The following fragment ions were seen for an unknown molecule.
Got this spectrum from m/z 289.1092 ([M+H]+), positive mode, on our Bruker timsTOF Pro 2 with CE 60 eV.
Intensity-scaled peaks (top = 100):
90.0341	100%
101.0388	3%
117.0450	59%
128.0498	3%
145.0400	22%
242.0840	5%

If [M+H]+ is correct, the neutral compound is 289.1092 - 1.0073 = 288.1019 Da.
Within 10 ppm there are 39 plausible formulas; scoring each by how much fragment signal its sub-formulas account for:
C14H13FN4O2 -1.1 ppm, 97%
C17H12N4O +2.8 ppm, 100%
C15H17N2O2P -2.9 ppm, 97%
Result: C17H12N4O explains the most MS/MS signal at +2.8 ppm, RDBE 14.
Identify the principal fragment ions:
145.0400 C8H5N2O+, loss of C9H8N2
128.0498 C9H6N+, loss of C8H7N3O
117.0450 C7H5N2+, loss of C10H8N2O
Bond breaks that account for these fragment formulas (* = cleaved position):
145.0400 *C(=O)c1cccc2cn[nH]c12
128.0498 *c1cccc2cccnc12
117.0450 *c1cccc2cn[nH]c12
Correct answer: O=C(Nc1cccc2cccnc12)c1cccc2cn[nH]c12 with formula C17H12N4O
